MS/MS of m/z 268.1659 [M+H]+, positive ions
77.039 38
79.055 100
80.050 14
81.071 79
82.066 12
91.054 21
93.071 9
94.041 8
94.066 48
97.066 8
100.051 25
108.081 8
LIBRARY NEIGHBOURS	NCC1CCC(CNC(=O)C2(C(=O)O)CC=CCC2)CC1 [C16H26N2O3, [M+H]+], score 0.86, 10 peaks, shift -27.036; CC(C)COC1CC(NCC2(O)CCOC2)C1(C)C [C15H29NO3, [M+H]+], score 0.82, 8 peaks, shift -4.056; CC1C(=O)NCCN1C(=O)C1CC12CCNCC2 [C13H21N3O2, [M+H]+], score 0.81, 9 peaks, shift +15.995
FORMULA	C13H21N3O3
FRAGMENTS	100.051 C3H6N3O+; 81.071 C6H9+; 79.055 C6H7+
GROUPS	amide
SMILES	CC(C)NC(=O)Cc1noc(C2CCCOCC2)n1
INSTRUMENT	Bruker timsTOF Pro 2
COLLISION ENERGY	60 eV
CCS	163.9
